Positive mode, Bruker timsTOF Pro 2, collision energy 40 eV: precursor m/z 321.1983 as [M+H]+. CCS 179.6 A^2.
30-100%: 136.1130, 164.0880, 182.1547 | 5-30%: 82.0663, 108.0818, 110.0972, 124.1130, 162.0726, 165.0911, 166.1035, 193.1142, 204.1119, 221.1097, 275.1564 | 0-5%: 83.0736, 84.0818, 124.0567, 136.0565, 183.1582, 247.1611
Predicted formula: C18H25FN2O2. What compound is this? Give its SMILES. CCOC1CCN(C2CCCN(c3cccc(F)c3)C2=O)CC1.
